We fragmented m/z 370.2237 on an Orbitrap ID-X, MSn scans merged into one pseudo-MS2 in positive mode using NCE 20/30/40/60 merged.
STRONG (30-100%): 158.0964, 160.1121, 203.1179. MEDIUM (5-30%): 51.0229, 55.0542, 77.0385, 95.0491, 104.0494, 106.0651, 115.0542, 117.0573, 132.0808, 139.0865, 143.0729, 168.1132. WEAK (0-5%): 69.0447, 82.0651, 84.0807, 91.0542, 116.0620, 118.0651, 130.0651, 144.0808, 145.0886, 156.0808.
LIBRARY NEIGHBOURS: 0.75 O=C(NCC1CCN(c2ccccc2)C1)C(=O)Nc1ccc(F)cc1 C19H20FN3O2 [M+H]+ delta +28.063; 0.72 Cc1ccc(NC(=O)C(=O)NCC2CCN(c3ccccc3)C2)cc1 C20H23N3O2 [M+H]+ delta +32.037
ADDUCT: [M+H]+
FORMULA: C20H27N5O2
FRAGMENTS: 203.1179 C12H15N2O+; 168.1132 C8H14N3O+; 160.1121 C11H14N+; 158.0964 C11H12N+; 143.0729 C10H9N+; 139.0865 C7H11N2O+; 106.0651 C7H8N+; 95.0491 C6H7O+
SMILES: Cc1noc(C2CCCN(C(=O)NCC3CCN(c4ccccc4)C3)C2)n1
